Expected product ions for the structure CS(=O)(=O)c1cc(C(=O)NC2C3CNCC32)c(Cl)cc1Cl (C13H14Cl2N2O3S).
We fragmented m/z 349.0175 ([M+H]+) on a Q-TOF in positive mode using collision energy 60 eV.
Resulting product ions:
- LARGE, >30%: 143.9533, 171.9487
- MEDIUM, 5-30%: 159.9474, 187.9433, 250.9326 [C8H5Cl2O3S+]
- SMALL, <5%: 110.9980 [C6H4Cl+], 134.9568, 140.9730, 160.9550, 170.9387 [C7HCl2O+], 176.9521, 188.9505
CCS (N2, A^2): 172.1
